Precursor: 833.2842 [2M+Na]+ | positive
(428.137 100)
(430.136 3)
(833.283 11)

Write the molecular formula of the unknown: C18H23N5O4S. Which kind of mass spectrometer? Bruker timsTOF Pro 2. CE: 20 eV. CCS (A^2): 268.6.
